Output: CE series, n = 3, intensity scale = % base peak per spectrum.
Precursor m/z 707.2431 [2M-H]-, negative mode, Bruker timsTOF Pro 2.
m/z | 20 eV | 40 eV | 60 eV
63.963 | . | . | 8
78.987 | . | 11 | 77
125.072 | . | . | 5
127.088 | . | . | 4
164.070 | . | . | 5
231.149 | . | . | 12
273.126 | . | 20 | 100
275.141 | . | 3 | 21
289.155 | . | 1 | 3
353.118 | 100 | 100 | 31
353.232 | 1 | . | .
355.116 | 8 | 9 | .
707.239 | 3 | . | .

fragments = 275.141 C15H19N2O3-; 273.126 C15H17N2O3-; 231.149 C14H19N2O-; 78.987 CH3O2S-
formula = C16H22N2O5S
smiles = CS(=O)(=O)N1CCCCC1C(=O)NCCc1cccc(C(=O)O)c1
